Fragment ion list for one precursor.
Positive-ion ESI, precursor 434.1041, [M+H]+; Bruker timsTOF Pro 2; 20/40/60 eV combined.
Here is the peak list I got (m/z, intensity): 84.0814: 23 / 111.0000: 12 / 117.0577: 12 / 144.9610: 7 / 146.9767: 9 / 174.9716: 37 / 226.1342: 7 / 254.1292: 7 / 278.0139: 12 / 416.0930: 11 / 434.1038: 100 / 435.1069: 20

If [M+H]+ is correct, the neutral compound is 434.1041 - 1.0073 = 433.0968 Da.
With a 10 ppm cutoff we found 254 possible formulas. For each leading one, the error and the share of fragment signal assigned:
C17H22ClFN3O5P -0.3 ppm, 87%
C13H21F2N3O9S +0.4 ppm, 87%
C18H20N5O4PS -1.2 ppm, 87%
C15H18F2N5O6P +1.3 ppm, 87%
C21H21Cl2N3O3 +1.9 ppm, 87%
Coverage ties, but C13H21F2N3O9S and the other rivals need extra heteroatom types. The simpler C21H21Cl2N3O3 is right (+1.9 ppm; RDBE 12).
Working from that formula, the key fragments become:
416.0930 C21H20Cl2N3O2+, loss of water (H2O)
254.1292 C15H16N3O+, loss of C6H6Cl2O2
226.1342 C14H16N3+, loss of C7H6Cl2O3
174.9716 C7H5Cl2O+, loss of C14H17N3O2
146.9767 C6H5Cl2+, loss of C15H17N3O3
144.9610 C6H3Cl2+, loss of C15H19N3O3
111.0000 C6H4Cl+, loss of C15H18ClN3O3
Output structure C(Oc1cc(Cl)ccc1Cl)C(=O)Nc1c(C(C)C)n(C)n(-c2ccccc2)c1=O, formula C21H21Cl2N3O3.
